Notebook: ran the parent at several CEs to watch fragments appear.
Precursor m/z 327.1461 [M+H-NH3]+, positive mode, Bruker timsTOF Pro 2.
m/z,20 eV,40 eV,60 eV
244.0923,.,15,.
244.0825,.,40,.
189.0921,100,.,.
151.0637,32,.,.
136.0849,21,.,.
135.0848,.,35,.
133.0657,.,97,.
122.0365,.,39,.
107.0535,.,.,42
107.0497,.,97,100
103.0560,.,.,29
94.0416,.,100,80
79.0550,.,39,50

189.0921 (C12H13O2+) dominates at low energy and 107.0497 (C7H7O+) at high energy.
- Major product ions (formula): 189.0921 C12H13O2+, 133.0657 C9H9O+, 122.0365 C5H4N3O+, 107.0497 C7H7O+, 103.0560 C8H7+, 94.0416 C4H4N3+, 79.0550 C6H7+
- Write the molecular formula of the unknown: C17H21N5O3
- Translate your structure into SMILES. CCOc1ccc(CC(CNC(=O)c2nccnc2N)C(N)=O)cc1
